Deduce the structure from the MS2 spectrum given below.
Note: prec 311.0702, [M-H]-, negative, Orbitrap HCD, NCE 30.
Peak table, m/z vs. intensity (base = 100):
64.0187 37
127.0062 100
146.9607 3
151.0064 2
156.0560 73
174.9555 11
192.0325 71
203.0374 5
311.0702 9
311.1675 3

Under [M-H]-, neutral M equals 311.0702 + 1.0073 = 312.0775 Da.
Searched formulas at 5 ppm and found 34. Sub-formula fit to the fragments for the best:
C15H13N4O2P -0.4 ppm, 95%
C16H13ClN4O -1.0 ppm, 95%
C14H9FN6O2 +1.2 ppm, 95%
C8H15Cl2FN8 -1.9 ppm, 95%
C17H8N6O +4.9 ppm, 95%
Fragments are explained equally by C16H13ClN4O and C17H8N6O; identified formula C16H13ClN4O (-1.0 ppm, RDBE 12).
Main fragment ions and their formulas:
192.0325 C9H7ClN3-, loss of C7H5NO
156.0560 C9H6N3-, loss of C7H6ClNO
64.0187 C4H2N-, loss of C12H10ClN3O
Candidate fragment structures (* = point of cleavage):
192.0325 *c1cnn(-c2cccnc2Cl)c1C
156.0560 *c1cnn(-c2cccnc2*)c1C
Record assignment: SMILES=Cc1c(C(=O)Nc2ccccc2)cnn1-c1cccnc1Cl; formula=C16H13ClN4O
